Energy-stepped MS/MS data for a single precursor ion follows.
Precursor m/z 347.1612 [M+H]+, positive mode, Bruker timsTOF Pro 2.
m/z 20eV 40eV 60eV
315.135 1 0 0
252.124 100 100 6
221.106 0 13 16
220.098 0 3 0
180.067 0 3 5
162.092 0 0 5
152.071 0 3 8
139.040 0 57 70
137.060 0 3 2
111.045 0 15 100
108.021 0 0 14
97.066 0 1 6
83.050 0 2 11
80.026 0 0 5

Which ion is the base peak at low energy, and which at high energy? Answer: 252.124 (C13H18NO4+) and 111.045 (C6H7O2+), respectively.
Q: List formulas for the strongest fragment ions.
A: 252.124 C13H18NO4+, 139.040 C7H7O3+, 111.045 C6H7O2+, 108.021 C6H4O2+, 83.050 C5H7O+
Q: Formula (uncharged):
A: C18H22N2O5
Q: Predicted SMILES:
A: O(C)C1CC(COc2cccnc2)N(C(=O)c2ccc(COC)o2)C1
